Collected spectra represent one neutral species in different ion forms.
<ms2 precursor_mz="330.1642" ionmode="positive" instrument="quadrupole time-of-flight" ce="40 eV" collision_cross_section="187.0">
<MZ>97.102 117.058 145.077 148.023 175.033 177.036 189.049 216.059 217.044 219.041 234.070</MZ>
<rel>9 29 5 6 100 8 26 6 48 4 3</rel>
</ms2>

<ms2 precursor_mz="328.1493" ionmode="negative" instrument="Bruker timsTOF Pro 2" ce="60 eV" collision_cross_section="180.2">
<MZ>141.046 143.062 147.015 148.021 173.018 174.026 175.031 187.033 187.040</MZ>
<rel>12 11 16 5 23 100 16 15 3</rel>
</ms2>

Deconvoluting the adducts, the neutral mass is 329.1569 from 330.1642 as [M+H]+, 329.1566 from 328.1493 as [M-H]-.
Composition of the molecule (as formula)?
C18H23N3OS
Top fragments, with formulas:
from the [M-H]- precursor, 187.033 C10H7N2S-, 174.026 C9H6N2S-, 173.018 C9H5N2S-, 143.062 C9H7N2-, 141.046 C9H5N2-
Proposed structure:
CC1CCCCC1NC(=O)CSc1nc(-c2ccccc2)c[nH]1
